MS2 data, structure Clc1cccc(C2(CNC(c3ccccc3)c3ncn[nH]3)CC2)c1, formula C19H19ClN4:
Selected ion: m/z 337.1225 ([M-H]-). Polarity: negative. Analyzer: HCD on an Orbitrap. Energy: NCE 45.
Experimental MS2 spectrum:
mz: 157.0634, int: 999 = C9H7N3- | mz: 68.0247, int: 339 = C2H2N3- | mz: 158.0713, int: 160 = C9H8N3- | mz: 41.0140, int: 114 | mz: 185.0820, int: 84 = C10H9N4- | mz: 156.0556, int: 20 = C9H6N3-
